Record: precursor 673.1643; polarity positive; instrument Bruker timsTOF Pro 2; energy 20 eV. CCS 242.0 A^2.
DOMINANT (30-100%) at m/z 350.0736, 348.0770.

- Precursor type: [2M+Na]+
- So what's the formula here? C19H16ClNO2
- Anyone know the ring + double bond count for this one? 12
